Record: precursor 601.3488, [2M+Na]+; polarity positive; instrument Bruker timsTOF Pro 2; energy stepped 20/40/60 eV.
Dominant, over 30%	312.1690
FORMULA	C16H23N3O2
FRAGMENTS	312.1690 C16H23N3NaO2+
